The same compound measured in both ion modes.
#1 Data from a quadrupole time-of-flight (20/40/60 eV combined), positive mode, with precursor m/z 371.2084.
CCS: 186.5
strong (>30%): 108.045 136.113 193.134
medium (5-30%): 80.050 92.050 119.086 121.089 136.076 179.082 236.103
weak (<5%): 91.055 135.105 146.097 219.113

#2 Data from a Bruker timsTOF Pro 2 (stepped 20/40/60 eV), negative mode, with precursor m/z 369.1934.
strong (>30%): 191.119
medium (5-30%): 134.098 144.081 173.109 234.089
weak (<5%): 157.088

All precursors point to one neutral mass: 370.2011 from 371.2084 as [M+H]+; 370.2007 from 369.1934 as [M-H]-.
{"formula": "C20H26N4O3", "fragments": "from the [M-H]- precursor, 234.089 C11H12N3O3-; 191.119 C11H15N2O-; 173.109 C11H13N2-; 144.081 C10H10N-; 134.098 C9H12N-", "smiles": "CCOc1ncccc1CNC(=O)NCC(=O)Nc1c(C)cc(C)cc1C"}
